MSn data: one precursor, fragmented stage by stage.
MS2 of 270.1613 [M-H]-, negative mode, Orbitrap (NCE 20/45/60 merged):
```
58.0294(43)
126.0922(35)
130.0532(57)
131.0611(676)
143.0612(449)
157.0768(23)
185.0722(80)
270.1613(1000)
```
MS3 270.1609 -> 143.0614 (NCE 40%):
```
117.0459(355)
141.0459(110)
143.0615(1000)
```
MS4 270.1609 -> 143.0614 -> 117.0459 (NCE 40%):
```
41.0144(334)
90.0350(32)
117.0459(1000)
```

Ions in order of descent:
C16H20N3O- -(C7H13NO)-> C9H7N2- -(C2H2)-> C7H5N2-
1. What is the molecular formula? C16H21N3O
2. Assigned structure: C1CCC(NC(=O)CCCc2nc3ccccc3[nH]2)C1
